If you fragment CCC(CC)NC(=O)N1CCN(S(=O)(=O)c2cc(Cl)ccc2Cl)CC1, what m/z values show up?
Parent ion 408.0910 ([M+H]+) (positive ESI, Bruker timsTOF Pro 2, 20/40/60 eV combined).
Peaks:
295.008 1.00 = C10H13Cl2N2O2S+ / 85.076 0.70 = C4H9N2+ / 86.084 0.30 = C4H10N2+ / 408.091 0.03 = C16H24Cl2N3O3S+ / 144.961 0.03 = C6H3Cl2+
320.986 0.02 = C11H11Cl2N2O3S+
CCS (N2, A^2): 189.9
